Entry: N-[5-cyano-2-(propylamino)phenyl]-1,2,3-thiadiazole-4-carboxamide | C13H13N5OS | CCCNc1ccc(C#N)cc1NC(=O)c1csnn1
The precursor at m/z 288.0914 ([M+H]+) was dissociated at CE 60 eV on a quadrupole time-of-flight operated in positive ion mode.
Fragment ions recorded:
[84.9747: 100.0, 90.0341: 28.5, 102.0341: 24.6 C7H4N+, 105.0448: 48.9, 117.0455: 27.4 C7H5N2+, 129.0454: 69.2 C8H5N2+, 133.0640: 34.0, 142.0523: 17.4 C9H6N2+, 144.0563: 79.5 C8H6N3+, 146.0716: 20.4 C8H8N3+, 156.0562: 70.8 C9H6N3+, 157.0636: 28.1]
Ion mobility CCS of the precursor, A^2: 168.2
